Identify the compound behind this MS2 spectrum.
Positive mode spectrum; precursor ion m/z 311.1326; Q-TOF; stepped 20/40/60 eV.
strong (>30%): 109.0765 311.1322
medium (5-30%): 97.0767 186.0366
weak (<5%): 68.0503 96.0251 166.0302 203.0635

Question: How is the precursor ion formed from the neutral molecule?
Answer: [M+H]+
Question: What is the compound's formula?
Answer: C14H16F2N4O2
Question: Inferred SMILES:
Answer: Cc1n[nH]c(C)c1CNC(=O)c1cccnc1OCC(F)F
